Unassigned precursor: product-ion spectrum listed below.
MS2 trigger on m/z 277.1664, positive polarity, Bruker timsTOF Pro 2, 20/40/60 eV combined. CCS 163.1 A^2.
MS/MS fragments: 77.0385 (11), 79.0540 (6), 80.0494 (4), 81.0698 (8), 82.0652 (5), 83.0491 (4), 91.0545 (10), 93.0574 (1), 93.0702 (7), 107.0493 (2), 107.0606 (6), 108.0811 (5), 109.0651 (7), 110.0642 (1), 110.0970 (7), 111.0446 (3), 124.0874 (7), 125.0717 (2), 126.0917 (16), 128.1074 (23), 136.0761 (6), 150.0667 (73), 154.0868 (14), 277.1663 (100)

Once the [M+H]+ adduct is accounted for, M = 277.1664 - 1.0073 = 276.1591 Da.
Mass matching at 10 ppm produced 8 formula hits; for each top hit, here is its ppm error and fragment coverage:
C14H20N4O2 +1.8 ppm, 99%
C11H21FN4O3 -2.3 ppm, 52%
C12H25N2O3P -4.2 ppm, 49%
C13H25ClN2O2 -4.8 ppm, 28%
C9H21ClN8 +4.9 ppm, 64%
m/z 125.0717 -> C6H9N2O+ (from C14H20N4O2); no match within C9H21ClN8.
Given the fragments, C14H20N4O2 is the most plausible formula (+1.8 ppm; RDBE 7).
Going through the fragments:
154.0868 C8H12NO2+, loss of C6H9N3
150.0667 C7H8N3O+, loss of C7H13NO
128.1074 C7H14NO+, loss of C7H7N3O
126.0917 C7H12NO+, loss of C7H9N3O
77.0385 C6H5+, loss of C8H16N4O2
Suggested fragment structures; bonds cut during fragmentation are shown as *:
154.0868 *C(=O)N1CCC2CCC(O)C21
150.0667 *C(=O)Nc1cc(C)c(C)nn1
128.1074 *N1CCC2CCC(O)C21
126.0917 *N1CCC2CCC(O)C21
The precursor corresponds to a C14H20N4O2 species with structure c1c(NC(=O)N2CCC3CCC(O)C32)nnc(C)c1C.
